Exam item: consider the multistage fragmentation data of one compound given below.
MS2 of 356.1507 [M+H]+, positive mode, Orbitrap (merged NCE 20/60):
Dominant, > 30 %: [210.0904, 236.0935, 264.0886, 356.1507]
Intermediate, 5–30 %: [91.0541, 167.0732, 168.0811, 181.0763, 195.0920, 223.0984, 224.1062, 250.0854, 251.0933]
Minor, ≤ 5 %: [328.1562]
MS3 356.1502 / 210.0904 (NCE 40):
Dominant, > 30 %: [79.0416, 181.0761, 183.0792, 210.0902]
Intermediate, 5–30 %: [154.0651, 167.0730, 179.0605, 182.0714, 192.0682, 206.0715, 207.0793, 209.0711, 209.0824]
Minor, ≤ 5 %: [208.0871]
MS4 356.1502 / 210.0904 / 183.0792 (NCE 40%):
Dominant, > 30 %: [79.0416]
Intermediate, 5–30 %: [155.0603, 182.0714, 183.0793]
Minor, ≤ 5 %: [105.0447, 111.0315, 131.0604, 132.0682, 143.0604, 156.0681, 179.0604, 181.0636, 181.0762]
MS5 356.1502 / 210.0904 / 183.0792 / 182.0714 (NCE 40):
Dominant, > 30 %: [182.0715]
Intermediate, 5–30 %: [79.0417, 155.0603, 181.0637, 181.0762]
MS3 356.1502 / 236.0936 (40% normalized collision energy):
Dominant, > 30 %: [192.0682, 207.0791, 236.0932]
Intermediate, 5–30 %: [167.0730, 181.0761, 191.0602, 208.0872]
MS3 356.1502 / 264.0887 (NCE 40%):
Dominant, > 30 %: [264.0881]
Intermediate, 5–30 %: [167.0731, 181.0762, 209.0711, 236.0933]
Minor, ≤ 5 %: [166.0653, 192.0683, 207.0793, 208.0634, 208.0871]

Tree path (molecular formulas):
C21H18N5O+, minus C8H8O gives C13H10N5+
C21H18N5O+, minus C7H8 gives C14H10N5O+
Formula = C21H17N5O
Smiles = O=C1Nc2cc3[nH]nc(-c4ccncc4)c3cc2CN1Cc1ccccc1
